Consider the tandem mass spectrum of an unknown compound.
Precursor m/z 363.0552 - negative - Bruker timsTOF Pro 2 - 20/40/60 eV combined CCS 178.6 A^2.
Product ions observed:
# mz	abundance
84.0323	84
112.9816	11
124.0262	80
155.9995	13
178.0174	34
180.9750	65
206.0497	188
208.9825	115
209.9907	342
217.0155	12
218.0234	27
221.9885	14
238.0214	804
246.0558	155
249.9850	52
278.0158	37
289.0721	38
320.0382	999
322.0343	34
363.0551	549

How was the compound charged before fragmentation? [M-H]-. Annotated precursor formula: C13H12ClN8OS-. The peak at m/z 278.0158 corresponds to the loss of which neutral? CH3N5. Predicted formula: C13H13ClN8OS. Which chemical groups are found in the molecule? amide, thioether, benzene ring, aryl chloride. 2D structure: CCn1c(SCC(=O)Nc2nnn[nH]2)nnc1-c1cccc(Cl)c1.
